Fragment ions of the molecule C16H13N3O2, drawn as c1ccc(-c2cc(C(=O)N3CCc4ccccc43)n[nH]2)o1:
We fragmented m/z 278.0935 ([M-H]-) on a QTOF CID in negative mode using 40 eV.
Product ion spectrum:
92.0149 999
116.0510 811 C8H6N-
133.0407 410 C7H5N2O-
118.0660 277 C8H8N-
65.0154 161 C3HN2-
132.0340 88 C7H4N2O-
161.0352 84 C8H5N2O2-
278.0921 61 C16H12N3O2-
Collision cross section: 167.2
